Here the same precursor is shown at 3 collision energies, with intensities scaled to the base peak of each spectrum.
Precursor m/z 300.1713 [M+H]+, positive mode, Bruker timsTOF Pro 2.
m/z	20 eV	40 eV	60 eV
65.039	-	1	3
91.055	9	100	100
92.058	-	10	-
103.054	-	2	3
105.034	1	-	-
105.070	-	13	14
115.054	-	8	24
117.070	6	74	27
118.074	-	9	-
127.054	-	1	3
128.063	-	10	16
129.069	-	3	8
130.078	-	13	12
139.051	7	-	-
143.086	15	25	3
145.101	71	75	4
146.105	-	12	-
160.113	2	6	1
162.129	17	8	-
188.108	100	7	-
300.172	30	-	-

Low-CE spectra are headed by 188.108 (C12H14NO+); high-CE spectra are headed by 91.055 (C7H7+).
Fragments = 188.108 C12H14NO+, 162.129 C11H16N+, 145.101 C11H13+, 143.086 C11H11+, 130.078 C10H10+, 128.063 C10H8+, 117.070 C9H9+, 115.054 C9H7+
Formula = C17H21N3O2
Smiles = c1(C)cc(CNC(=O)N2CCC(Cc3ccccc3)C2)no1
